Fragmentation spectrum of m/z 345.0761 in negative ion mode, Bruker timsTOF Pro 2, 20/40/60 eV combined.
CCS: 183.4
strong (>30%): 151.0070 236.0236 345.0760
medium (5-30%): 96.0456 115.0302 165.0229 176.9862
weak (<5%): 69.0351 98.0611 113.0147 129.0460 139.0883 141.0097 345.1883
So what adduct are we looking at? [M-H]-. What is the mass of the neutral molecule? 346.0833. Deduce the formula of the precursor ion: C16H14ClN4O3-. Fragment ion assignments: 236.0236 C10H7ClN3O2-; 176.9862 C8H2ClN2O-; 165.0229 C8H6ClN2-; 151.0070 C7H4ClN2-; 141.0097 C8HN2O-; 115.0302 C7H3N2-; 98.0611 C5H8NO-; 96.0456 C5H6NO-. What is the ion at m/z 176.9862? C8H2ClN2O-. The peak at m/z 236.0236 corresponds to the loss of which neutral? C6H7NO. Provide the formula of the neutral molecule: C16H15ClN4O3. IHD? 11. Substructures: amide; nitrile; benzene ring; aryl chloride. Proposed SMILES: C(#N)c1ccc(NC(=O)C(=O)N(C)Cc2c(C)noc2C)cc1Cl. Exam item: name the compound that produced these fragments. N'-(3-chloro-4-cyanophenyl)-N-[(3,5-dimethyl-1,2-oxazol-4-yl)methyl]-N-methylethanediamide.
